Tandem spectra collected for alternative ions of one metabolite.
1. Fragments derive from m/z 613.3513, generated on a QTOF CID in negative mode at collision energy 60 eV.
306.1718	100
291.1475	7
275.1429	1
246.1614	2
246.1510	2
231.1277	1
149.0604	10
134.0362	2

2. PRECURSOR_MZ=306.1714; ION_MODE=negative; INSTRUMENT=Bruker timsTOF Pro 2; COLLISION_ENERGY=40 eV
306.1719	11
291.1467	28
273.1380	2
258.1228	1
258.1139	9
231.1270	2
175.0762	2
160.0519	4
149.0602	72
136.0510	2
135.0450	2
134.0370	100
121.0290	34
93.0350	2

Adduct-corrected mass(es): 307.1793 from 613.3513 as [2M-H]-, 307.1787 from 306.1714 as [M-H]-.
1. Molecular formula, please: C17H25NO4
2. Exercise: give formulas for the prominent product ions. from the [2M-H]- precursor, 306.1718 C17H24NO4-, 149.0604 C9H9O2-
3. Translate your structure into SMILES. COc1ccc(CCC2CCCCN2CC(=O)O)cc1OC
